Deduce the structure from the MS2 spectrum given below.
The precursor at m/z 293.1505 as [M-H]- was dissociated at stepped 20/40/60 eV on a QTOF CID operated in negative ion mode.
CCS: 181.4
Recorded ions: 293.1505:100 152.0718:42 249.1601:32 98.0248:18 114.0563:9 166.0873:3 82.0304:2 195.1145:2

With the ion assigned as [M-H]-, the free molecule has mass 293.1505 + 1.0073 = 294.1578.
22 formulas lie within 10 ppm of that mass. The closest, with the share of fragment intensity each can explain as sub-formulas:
C15H22N2O4 -0.6 ppm, 98%
C9H23N6O3P +2.9 ppm, 100%
C8H19FN8O3 +4.6 ppm, 98%
Coverage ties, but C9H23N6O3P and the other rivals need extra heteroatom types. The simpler C15H22N2O4 is right (-0.6 ppm; RDBE 6).
Formulas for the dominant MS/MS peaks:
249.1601 C14H21N2O2-, loss of carbon dioxide (CO2)
152.0718 C8H10NO2-, loss of C7H11NO2
114.0563 C5H8NO2-, loss of C10H13NO2
98.0248 C4H4NO2-, loss of C11H17NO2
The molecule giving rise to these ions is C1(C(=O)O)CCN(C(=O)C2CC(=O)N(C3CCCC3)C2)C1 (C15H22N2O4).
